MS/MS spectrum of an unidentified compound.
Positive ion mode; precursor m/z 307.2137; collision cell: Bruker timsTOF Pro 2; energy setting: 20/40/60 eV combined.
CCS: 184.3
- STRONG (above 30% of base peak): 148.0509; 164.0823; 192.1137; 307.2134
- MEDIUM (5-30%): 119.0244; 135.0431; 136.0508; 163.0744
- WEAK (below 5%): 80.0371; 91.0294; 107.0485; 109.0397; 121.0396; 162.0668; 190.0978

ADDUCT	[M+H]+
FORMULA	C16H26N4O2
SMILES	CCN(CC)c1ccc(NC(=O)N2CC(C)OC(C)C2)cn1
